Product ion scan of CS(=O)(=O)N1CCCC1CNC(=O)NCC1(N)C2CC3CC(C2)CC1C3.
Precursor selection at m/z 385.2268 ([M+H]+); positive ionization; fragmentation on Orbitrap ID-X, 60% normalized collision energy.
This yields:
Mass,Rel. Int.,label
164.1434,100,C11H18N+
127.0863,39,C6H11N2O+
162.0583,36,C6H12NO2S+
84.0804,16,C5H10N+
179.0850,9,C6H15N2O2S+
119.0853,8,C9H11+
108.0111,5,C2H6NO2S+
147.1166,4,C11H15+
105.0696,4,C8H9+
112.0755,4,C6H10NO+
91.0539,3,
190.1226,3,C12H16NO+
